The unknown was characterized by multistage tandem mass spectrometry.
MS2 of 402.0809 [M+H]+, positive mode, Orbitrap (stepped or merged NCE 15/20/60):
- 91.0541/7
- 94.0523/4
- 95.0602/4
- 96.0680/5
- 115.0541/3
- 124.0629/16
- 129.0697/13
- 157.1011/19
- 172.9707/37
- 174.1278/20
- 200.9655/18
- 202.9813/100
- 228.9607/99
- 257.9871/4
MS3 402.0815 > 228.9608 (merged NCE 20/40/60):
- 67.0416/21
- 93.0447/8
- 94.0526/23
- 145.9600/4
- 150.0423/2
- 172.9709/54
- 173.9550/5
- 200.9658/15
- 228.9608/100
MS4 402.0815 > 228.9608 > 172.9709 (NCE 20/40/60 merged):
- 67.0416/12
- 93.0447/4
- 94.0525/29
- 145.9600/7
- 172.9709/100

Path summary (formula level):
C19H21BrN3O2+ -(C12H15N)-> C7H6BrN2O2+ -(C2O2)-> C5H6BrN2+
formula: C19H20BrN3O2
smiles: Cn1cc(Br)cc(NC(=O)N2CC3(CCC3)C2c2ccccc2)c1=O
